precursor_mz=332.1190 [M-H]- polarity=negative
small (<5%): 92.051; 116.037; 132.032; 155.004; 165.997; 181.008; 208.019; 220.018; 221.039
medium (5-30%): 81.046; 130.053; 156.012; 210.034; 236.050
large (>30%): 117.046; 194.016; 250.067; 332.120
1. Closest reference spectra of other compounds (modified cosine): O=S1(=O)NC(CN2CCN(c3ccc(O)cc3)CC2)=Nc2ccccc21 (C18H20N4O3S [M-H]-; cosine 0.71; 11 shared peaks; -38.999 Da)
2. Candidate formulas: C15H19N5O2S (+1.0 ppm), C10H14F3N9O (-3.2 ppm), C12H17F6N3O (-3.9 ppm), C14H24ClN3O2S (-4.5 ppm), C16H20N3O3P (+6.1 ppm); 55 CHNOPSFCl formulas within 10 ppm
3. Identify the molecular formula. C15H19N5O2S
4. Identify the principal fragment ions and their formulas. 250.067 C11H12N3O2S-, 210.034 C8H8N3O2S-, 117.046 C7H5N2-
5. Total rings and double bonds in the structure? 9
6. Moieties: secondary amine; sulfonamide; benzene ring; pyrazole
7. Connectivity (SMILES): Cc1cnn(CC(C)NCC2=Nc3ccccc3S(=O)(=O)N2)c1
8. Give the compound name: 3-({[1-(4-methyl-1H-pyrazol-1-yl)propan-2-yl]amino}methyl)-2H-1lambda6,2,4-benzothiadiazine-1,1-dione
9. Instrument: Bruker timsTOF Pro 2
10. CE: 40 eV
11. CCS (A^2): 176.0
